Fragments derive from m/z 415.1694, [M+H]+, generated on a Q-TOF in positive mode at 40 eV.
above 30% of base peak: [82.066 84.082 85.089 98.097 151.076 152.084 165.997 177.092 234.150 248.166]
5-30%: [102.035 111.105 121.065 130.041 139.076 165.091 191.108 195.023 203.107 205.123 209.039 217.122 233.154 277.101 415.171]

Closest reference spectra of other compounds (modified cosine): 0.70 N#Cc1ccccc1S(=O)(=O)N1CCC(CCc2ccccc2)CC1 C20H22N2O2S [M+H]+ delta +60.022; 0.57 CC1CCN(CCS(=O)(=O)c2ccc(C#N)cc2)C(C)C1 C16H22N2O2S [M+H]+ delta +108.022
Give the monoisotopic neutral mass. 414.1613
Which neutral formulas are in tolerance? C21H24FN4O2P (+0.1 ppm), C22H26N2O4S (+1.9 ppm), C25H22F4O (+3.5 ppm); 155 CHNOPSFCl formulas within 10 ppm
Proposed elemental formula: C22H26N2O4S
Fragment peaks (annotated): 234.150 C14H20NO2+, 165.997 C7H4NO2S+, 152.084 C9H12O2+, 151.076 C9H11O2+, 84.082 C5H10N+
Assigned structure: COc1cc(CCC2CCN(S(=O)(=O)c3ccc(C#N)cc3)CC2)cc(OC)c1
